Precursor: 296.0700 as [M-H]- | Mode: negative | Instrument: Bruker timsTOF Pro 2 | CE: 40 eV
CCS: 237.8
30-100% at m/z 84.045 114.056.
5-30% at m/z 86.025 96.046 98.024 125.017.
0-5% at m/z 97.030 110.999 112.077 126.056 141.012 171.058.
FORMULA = C14H16ClNO4
SMILES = O=C(COCc1ccccc1Cl)NC1(C(=O)O)CCC1
